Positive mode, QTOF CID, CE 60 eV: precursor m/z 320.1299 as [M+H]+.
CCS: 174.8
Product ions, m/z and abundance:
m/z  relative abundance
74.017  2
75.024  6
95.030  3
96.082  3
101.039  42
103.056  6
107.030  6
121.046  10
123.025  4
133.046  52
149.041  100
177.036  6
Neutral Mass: 319.1220
Formula: C17H18FNO4
Smiles: CC1CN(C(=O)C2=Cc3cc(F)ccc3OC2)CCC1C(=O)O
